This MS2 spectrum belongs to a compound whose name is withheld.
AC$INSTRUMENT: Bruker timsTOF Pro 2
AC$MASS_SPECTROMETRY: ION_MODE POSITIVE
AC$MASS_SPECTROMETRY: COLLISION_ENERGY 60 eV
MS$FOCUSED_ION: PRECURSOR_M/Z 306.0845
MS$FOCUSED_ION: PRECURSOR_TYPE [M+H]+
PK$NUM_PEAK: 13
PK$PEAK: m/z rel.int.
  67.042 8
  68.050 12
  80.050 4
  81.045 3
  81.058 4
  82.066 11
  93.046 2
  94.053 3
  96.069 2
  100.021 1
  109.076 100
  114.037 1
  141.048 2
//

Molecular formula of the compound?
C13H15N5S2
Report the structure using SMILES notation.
Cn1cncc1CCSc1nnc(-c2cccs2)n1C
Give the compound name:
4-methyl-3-{[2-(1-methyl-1H-imidazol-5-yl)ethyl]sulfanyl}-5-(thiophen-2-yl)-4H-1,2,4-triazole
